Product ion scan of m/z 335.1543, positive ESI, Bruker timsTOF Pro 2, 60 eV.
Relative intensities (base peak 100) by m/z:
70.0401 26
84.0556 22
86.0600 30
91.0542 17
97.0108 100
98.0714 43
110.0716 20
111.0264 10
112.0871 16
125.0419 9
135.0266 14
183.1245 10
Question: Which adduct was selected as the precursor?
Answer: [M+H]+
Question: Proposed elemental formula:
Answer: C16H22N4O2S
Question: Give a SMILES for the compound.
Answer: CCn1cnnc1C1CN(C(=O)CCCc2cccs2)CCO1
